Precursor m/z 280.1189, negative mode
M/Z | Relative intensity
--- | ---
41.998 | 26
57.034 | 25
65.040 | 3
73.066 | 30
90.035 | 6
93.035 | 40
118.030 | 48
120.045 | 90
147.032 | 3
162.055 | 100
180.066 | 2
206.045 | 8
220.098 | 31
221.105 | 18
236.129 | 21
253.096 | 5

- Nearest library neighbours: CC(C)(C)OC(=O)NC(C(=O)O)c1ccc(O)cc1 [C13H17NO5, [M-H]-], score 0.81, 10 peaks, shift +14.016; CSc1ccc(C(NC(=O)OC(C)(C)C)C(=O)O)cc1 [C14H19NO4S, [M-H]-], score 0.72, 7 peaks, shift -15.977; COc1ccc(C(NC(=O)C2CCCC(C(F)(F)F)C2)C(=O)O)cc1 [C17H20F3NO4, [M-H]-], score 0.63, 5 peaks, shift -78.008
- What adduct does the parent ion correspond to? [M-H]-
- Chemical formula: C14H19NO5
- Determine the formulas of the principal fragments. 220.098 C12H14NO3-, 162.055 C9H8NO2-, 120.045 C7H6NO-, 118.030 C7H4NO-, 93.035 C6H5O-, 73.066 C4H9O-, 57.034 C3H5O-, 41.998 CNO-
- Class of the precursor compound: Organic acids and derivatives / Carboxylic acids and derivatives
- What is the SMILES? COc1ccccc1C(NC(=O)OC(C)(C)C)C(=O)O
- Instrument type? Orbitrap ID-X, MSn scans merged into one pseudo-MS2
- Collision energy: stepped or merged NCE 15/20/40/60
